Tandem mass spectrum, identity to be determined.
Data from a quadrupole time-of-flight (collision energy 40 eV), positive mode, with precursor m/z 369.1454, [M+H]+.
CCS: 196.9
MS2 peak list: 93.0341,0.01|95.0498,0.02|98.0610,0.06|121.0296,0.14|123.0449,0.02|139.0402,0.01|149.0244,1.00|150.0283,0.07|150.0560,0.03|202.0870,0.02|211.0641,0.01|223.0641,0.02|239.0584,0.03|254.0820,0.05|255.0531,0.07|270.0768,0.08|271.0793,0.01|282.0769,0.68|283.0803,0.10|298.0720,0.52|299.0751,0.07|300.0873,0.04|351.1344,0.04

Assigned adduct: [M+H]+. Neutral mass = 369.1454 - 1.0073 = 368.1381 Da.
The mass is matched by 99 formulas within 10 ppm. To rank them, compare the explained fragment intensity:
C20H20N2O5 +2.4 ppm, 94%
C11H22F2N8S2 +1.2 ppm, 84%
C21H16N6O -1.2 ppm, 54%
C13H26ClN4O4P +0.3 ppm, 49%
Alternative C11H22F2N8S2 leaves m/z 98.0610 unexplained; C20H20N2O5 annotates it as C5H8NO+.
The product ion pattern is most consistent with C20H20N2O5 (mass error +2.4 ppm, RDBE 12).
Assigned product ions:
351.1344 C20H19N2O4+, loss of water (H2O)
300.0873 C16H14NO5+, loss of C4H7N
298.0720 C16H12NO5+, loss of pyrrolidine (C4H9N)
282.0769 C16H12NO4+, loss of C4H9NO
270.0768 C15H12NO4+, loss of C5H9NO
254.0820 C15H12NO3+, loss of C5H9NO2
149.0244 C8H5O3+, loss of C12H16N2O2
121.0296 C7H5O2+, loss of C13H16N2O3
98.0610 C5H8NO+, loss of C15H13NO4
Which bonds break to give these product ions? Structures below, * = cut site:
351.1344 *C(=O)c1ccc(C(=O)Nc2cc(C(=O)N3CCCC3)ccc2OC)cc1
300.0873 *C(=O)c1ccc(OC)c(NC(=O)c2ccc(C(=O)O)cc2)c1
298.0720 *C(=O)c1ccc(OC)c(NC(=O)c2ccc(C(=O)O)cc2)c1
282.0769 *C(=O)c1ccc(C(=O)Nc2cc(C(*)=O)ccc2OC)cc1
Result: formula C20H20N2O5, SMILES COc1ccc(C(=O)N2CCCC2)cc1NC(=O)c1ccc(C(=O)O)cc1
